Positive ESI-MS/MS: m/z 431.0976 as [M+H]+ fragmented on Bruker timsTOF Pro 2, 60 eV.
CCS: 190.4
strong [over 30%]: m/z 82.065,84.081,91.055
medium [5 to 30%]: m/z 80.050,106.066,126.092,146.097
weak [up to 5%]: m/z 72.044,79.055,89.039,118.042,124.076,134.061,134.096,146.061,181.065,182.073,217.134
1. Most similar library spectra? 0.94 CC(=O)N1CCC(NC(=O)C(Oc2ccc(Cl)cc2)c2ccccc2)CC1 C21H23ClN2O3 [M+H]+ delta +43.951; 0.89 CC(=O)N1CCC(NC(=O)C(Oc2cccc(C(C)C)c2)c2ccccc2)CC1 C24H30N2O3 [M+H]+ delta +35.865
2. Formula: C21H23BrN2O3
3. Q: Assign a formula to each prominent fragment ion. 146.097 C10H12N+, 126.092 C7H12NO+, 91.055 C7H7+, 84.081 C5H10N+, 82.065 C5H8N+
4. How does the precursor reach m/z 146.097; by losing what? C11H12BrNO3
5. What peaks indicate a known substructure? 91.055 = benzyl/tropylium; 84.081 = tetrahydropyridinium (piperidine type)
6. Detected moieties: amide, benzene ring, piperidine, aryl bromide
7. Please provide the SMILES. CC(=O)N1CCC(NC(=O)C(Oc2ccccc2Br)c2ccccc2)CC1
8. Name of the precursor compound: N-(1-acetylpiperidin-4-yl)-2-(2-bromophenoxy)-2-phenylacetamide
